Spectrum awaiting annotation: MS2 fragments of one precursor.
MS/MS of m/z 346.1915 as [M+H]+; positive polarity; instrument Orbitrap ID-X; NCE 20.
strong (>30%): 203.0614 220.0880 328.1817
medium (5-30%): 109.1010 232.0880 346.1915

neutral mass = 345.1853
precursor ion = C19H25FN3O2+
fragments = 328.1817 C19H23FN3O+, 232.0880 C12H11FN3O+, 220.0880 C11H11FN3O+, 203.0614 C11H8FN2O+, 109.1010 C8H13+
neutral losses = H2O (water) to 328.1817
formula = C19H24FN3O2
rdbe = 9
groups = amide, alcohol, benzene ring, pyrazole, aryl fluoride
smiles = c1nn(C)cc1-c1ccc(F)c(C(=O)NCC2(C)CCCCC2O)c1
